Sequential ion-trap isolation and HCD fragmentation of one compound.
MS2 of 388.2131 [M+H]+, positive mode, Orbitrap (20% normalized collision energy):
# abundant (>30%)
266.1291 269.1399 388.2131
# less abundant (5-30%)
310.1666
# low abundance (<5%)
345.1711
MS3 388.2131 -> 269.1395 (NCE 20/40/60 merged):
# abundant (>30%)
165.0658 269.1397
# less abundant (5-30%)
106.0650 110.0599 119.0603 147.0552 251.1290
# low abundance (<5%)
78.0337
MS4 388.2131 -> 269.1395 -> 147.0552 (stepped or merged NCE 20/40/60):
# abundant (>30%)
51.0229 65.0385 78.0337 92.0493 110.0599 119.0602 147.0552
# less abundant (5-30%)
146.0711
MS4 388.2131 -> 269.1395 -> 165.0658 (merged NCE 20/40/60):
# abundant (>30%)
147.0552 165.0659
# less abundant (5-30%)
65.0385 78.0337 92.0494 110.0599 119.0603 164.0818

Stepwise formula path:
C23H26N5O+ -(C8H9N)-> C15H17N4O+ -(C7H10N2)-> C8H7N2O+
1. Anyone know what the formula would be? C23H25N5O
2. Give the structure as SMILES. O=C(NCCc1cccnc1)c1cccnc1N1CCNC(c2ccccc2)C1
3. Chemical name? 2-(3-PHENYLPIPERAZIN-1-YL)-N-[2-(PYRIDIN-3-YL)ETHYL]PYRIDINE-3-CARBOXAMIDE
